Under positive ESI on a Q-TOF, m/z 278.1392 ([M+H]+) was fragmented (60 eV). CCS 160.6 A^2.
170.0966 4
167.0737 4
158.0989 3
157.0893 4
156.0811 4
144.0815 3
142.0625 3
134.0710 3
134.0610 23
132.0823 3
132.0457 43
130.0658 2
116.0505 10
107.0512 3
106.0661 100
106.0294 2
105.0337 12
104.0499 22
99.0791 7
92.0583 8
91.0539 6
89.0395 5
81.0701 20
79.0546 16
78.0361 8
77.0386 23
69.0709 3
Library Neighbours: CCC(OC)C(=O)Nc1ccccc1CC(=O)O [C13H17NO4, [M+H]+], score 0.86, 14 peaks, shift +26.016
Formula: C15H19NO4
Precursor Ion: C15H20NO4+
Fragments: 134.0610 C8H8NO+, 132.0457 C8H6NO+, 106.0661 C7H8N+, 104.0499 C7H6N+, 77.0386 C6H5+
Groups: carboxylic acid; amide; benzene ring
Smiles: CC1CC(C)C(C(=O)Nc2ccccc2CC(=O)O)O1
Name: 2-[2-(3,5-dimethyloxolane-2-amido)phenyl]acetic acid
